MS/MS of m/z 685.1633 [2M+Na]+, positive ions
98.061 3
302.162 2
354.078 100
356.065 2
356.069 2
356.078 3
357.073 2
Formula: C17H17NO4S
Precursor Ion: C34H34N2NaO8S2+
Smiles: COc1ccccc1C1(CNC(=O)c2ccc(C(=O)O)s2)CC1
Instrument: Bruker timsTOF Pro 2
Collision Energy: 40 eV
Ccs: 246.4
